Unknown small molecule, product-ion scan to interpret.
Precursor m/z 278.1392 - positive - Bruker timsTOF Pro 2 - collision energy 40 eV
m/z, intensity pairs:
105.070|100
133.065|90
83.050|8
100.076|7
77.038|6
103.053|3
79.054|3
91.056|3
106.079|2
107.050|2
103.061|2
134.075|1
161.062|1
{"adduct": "[M+H]+", "formula": "C15H19NO4", "smiles": "CC(NC(=O)C1COc2ccccc2C1)C(C)C(=O)O"}
